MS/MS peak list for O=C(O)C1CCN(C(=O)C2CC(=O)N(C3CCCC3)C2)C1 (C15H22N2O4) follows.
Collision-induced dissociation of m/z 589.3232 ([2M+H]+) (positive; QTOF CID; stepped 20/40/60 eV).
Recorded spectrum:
<data>
  <pt m_z="98.0965" rel_int="5" ion="C6H12N+"/>
  <pt m_z="198.0778" rel_int="29" ion="C9H12NO4+"/>
  <pt m_z="227.1014" rel_int="6" ion="C10H15N2O4+"/>
  <pt m_z="295.1651" rel_int="100" ion="C15H23N2O4+"/>
</data>
Collision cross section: 226.4
